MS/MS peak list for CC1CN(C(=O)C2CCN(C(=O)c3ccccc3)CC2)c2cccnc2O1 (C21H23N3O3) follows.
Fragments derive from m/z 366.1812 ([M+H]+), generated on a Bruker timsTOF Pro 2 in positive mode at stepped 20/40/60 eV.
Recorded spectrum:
Ion m/z    RA
---------------------
77.039     302
105.034    1000
110.048    134
151.087    483
188.108    150
216.102    125
366.182    559
